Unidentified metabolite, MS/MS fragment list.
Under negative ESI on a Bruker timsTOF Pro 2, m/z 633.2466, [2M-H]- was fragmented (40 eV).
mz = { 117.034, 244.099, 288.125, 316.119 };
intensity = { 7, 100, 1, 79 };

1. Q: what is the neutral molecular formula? C17H19NO5
2. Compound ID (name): 3-[1-(1-benzofuran-3-yl)-N-(oxan-4-yl)formamido]propanoic acid
3. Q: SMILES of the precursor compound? o1cc(C(=O)N(CCC(=O)O)C2CCOCC2)c2ccccc12
